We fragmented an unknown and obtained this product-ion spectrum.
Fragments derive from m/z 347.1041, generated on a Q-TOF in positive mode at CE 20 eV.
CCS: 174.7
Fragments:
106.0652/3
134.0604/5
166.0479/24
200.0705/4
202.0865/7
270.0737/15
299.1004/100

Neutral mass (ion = [M+H]+): 347.1041 - 1.0073 = 346.0968 Da.
Formula: C15H17F3N2O2S, +1.6 ppm, RDBE 7 (one of 100 candidates at 10 ppm).
Sub-formulas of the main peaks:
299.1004 C14H14F3N2O2+, loss of methanethiol (CH4S)
270.0737 C13H11F3NO2+, loss of C2H7NS
202.0865 C12H12NO2+, loss of C3H6F3NS
200.0705 C12H10NO2+, loss of C3H8F3NS
166.0479 C6H7F3NO+, loss of C9H11NOS
134.0604 C8H8NO+, loss of C7H10F3NOS
Assign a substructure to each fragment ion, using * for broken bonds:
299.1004 *Cc1cccc(NC(=O)C2CC(=O)N(CC(F)(F)F)C2)c1
166.0479 *C1CC(=O)N(CC(F)(F)F)C1
134.0604 *Cc1cccc(NC(*)=O)c1
Pretty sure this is CSCc1cccc(NC(=O)C2CC(=O)N(CC(F)(F)F)C2)c1 - formula checks out as C15H17F3N2O2S.
